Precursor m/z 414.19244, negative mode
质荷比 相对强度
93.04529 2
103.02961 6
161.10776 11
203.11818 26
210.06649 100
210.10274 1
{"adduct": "[M-H]-", "formula": "C24H25N5O2", "smiles": "CC(=O)N1CC(C)(C)c2ccc(NC(=O)c3cccnc3NCc3ccncc3)cc21", "instrument": "Orbitrap ID-X", "collision_energy": "NCE 45%"}
